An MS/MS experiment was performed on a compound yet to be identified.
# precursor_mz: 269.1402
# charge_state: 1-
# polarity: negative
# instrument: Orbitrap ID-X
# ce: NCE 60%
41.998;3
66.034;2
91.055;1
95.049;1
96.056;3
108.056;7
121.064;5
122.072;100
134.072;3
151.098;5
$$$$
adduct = [M-H]-
diagnostic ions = 41.998 = cyanate
formula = C15H18N4O
groups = amide; benzene ring; pyrrolidine
smiles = Cc1nc(C2CCN(C(=O)c3ccccc3C)C2)n[nH]1
